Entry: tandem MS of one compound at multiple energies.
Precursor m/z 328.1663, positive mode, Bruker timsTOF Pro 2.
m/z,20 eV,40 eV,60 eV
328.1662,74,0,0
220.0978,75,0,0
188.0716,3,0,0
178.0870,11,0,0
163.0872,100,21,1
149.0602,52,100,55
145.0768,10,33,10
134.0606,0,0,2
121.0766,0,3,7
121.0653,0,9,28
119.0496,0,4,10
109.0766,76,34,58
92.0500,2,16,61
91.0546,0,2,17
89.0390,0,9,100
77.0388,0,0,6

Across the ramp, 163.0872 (C9H11N2O+) is the base peak at the low end and 89.0390 (C7H5+) at the high end.
Adduct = [M+H]+
Fragments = 220.0978 C12H14NO3+, 178.0870 C10H12NO2+, 163.0872 C9H11N2O+, 149.0602 C9H9O2+, 145.0768 C9H9N2+, 121.0653 C8H9O+, 119.0496 C8H7O+, 109.0766 C6H9N2+
Formula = C18H21N3O3
Smiles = COCc1cccc(C(=O)NCCC(=O)Nc2ccc(C)cn2)c1
